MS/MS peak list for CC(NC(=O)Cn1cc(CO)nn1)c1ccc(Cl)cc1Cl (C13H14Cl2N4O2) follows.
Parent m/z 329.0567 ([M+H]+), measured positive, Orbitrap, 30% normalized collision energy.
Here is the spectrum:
STRONG, 30-100%: 172.9921 [C8H7Cl2+]
MEDIUM, 5-30%: 68.0492 [C4H6N+], 83.0601, 137.0152 [C8H6Cl+]
WEAK, 0-5%: 58.0285 [C2H4NO+]
